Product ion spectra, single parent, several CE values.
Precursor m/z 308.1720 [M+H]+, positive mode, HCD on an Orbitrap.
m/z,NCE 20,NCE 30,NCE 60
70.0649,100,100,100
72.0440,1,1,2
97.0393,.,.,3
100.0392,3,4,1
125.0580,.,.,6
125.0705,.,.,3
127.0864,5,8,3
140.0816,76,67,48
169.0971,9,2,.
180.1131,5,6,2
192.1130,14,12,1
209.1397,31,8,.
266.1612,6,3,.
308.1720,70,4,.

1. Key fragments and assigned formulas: 209.1397 C10H17N4O+, 192.1130 C10H14N3O+, 140.0816 C6H10N3O+, 70.0649 C4H8N+
2. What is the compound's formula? C14H21N5O3
3. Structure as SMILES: CC(=O)NCC(=O)N1CCC(Oc2ccc(N(C)C)nn2)C1
